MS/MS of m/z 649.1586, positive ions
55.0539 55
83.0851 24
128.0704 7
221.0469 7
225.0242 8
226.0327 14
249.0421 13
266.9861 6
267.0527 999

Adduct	[M+H]+
Candidate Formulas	C29H34Cl2N6O3S2 (+0.4 ppm), C19H34F2N2O18S (+2.8 ppm), C29H30ClF5N2O5S (+4.5 ppm), C25H29F4N6O6PS (-4.6 ppm), C34H31F2N2O3PS2 (+4.9 ppm); 608 CHNOPSFCl formulas within 5 ppm
Formula	C29H34Cl2N6O3S2
Name	Avatrombopag
Smiles	O=C(Nc1nc(-c2cc(Cl)cs2)c(N2CCN(C3CCCCC3)CC2)s1)c1cnc(N2CCC(C(=O)O)CC2)c(Cl)c1
Instrument	Orbitrap ID-X
Collision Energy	NCE 45
